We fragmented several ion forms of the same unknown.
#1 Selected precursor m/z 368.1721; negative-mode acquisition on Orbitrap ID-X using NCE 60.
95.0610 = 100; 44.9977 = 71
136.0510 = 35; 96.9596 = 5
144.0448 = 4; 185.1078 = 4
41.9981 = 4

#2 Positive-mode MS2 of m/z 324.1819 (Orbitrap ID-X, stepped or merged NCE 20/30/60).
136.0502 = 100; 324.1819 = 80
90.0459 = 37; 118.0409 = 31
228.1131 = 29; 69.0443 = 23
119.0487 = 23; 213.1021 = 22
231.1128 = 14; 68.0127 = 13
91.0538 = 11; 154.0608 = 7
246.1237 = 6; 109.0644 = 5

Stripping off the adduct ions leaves 323.1739 from 368.1721 as [M+HCOO]-; 323.1746 from 324.1819 as [M+H]+.
Formula: C18H21N5O
Fragments: from the [M+HCOO]- precursor, 185.1078 C12H13N2-, 136.0510 C6H6N3O-, 95.0610 C5H7N2-, 41.9981 CNO-
Smiles: Cc1cc(C)n(Cc2cccc(C(=O)Nc3c(C)n[nH]c3C)c2)n1
